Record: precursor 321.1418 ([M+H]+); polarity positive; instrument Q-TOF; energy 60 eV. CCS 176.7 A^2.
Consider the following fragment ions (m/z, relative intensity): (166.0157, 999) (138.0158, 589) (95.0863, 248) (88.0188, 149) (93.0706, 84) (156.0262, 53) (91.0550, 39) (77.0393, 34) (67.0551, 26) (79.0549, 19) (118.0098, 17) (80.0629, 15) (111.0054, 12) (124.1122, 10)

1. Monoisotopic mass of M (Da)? 320.1336
2. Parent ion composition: C17H19F2N2O2+
3. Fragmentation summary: 166.0157 C10H2N2O+, 156.0262 C7H4F2NO+, 138.0158 C7H2F2N+, 95.0863 C7H11+
4. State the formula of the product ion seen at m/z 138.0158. C7H2F2N+
5. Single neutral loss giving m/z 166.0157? C7H17F2O
6. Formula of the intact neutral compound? C17H18F2N2O2
7. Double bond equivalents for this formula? 9
8. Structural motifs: amide; nitrile; benzene ring; morpholine; aryl fluoride
9. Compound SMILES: N#Cc1c(F)cc(C(=O)N2CCOC3(CCCCC3)C2)cc1F
10. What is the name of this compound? 2,6-difluoro-4-{1-oxa-4-azaspiro[5.5]undecane-4-carbonyl}benzonitrile
